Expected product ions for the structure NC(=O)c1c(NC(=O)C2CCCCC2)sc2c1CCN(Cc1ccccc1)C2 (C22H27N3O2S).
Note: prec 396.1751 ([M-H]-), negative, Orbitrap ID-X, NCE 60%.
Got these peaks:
- >30%: 150.001 [C7H4NOS-]
- 5-30%: 41.998 [CNO-] 44.998 124.022 [C6H6NS-] 125.030 [C6H7NS-] 126.092 [C7H12NO-] 133.040 143.053 234.095 [C13H16NOS-] 243.095 [C14H15N2S-] 259.090 [C14H15N2OS-]
